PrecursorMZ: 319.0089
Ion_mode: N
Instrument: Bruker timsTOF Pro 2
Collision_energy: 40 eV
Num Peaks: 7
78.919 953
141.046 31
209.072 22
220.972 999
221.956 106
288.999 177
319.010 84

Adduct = [M-H]-
Neutral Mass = 320.0160
Precursor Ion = C14H12BrN2O2-
Fragments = 288.999 C13H10BrN2O-, 220.972 C9H6BrN2-, 141.046 C9H5N2-, 78.919 Br-
Neutral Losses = CH2O (formaldehyde) to 288.999
Diagnostic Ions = 78.919 = bromide
Formula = C14H13BrN2O2
Rdbe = 9
Groups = amide; benzene ring; pyridine; aryl bromide
Smiles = O=C(Nc1nccc2cc(Br)ccc12)C1CCOC1
